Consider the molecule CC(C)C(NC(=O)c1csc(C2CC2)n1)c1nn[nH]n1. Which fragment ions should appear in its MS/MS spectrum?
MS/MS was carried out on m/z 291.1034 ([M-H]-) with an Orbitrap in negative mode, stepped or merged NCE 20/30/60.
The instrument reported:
strong (>30%): 291.1027 [C12H15N6OS-]
medium (5-30%): 41.9981 [CNO-] 167.0278 [C7H7N2OS-] 42.0093
weak (<5%): 124.0221 [C6H6NS-] 123.0670 [C5H7N4-]
